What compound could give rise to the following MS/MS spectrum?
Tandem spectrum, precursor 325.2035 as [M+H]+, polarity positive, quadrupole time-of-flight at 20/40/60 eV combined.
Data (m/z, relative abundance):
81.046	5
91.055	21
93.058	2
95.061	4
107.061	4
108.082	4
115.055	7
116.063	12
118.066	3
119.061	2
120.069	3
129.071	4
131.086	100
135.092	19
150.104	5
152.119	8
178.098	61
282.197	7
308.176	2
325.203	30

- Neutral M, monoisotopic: 324.1950
- State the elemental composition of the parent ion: C19H25N4O+
- Identify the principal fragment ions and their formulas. 178.098 C9H12N3O+; 135.092 C8H11N2+; 131.086 C10H11+; 116.063 C9H8+; 91.055 C7H7+
- Assignment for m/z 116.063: C9H8+
- Neutral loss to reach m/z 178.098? C10H13N
- Do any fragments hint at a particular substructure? 91.055 = benzyl/tropylium
- MolecularFormula: C19H24N4O
- Determine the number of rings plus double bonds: 10
- functional_groups: urea, benzene ring, piperidine, imidazole
- In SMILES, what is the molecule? O=C(NCc1ccc(C2CC2)cc1)N1CCC(c2c[nH]cn2)CC1
